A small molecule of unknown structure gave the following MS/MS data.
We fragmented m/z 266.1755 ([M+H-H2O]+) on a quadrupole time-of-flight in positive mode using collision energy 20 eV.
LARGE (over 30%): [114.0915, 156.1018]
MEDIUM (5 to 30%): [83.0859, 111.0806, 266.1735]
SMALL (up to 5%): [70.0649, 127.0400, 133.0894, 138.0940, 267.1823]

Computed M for [M+H-H2O]+: 266.1755 + 17.0033 = 283.1788
Formula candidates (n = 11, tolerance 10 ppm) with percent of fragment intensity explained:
C8H25N7O2S -0.9 ppm, 96%
C15H25NO4 +1.5 ppm, 98%
C9H26N5O3P +5.2 ppm, 96%
For C15H25NO4, m/z 127.0400 corresponds to C6H7O3+; C8H25N7O2S offers no such fragment.
Formula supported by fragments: C15H25NO4, +1.5 ppm, RDBE 4.
So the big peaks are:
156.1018 C8H14NO2+, loss of C7H10O
127.0400 C6H7O3+, loss of C9H17N
114.0915 C6H12NO+, loss of C9H12O2
111.0806 C7H11O+, loss of C8H13NO2
83.0859 C6H11+, loss of C9H13NO3
Suggested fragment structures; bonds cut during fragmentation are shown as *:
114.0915 *CN(*)CC1CCCO1
111.0806 *C(=O)C1CCCCC1
83.0859 *C1CCCCC1
Taken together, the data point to O=C(O)CCN(CC1CCCO1)C(=O)C1CCCCC1 (C15H25NO4).
FYI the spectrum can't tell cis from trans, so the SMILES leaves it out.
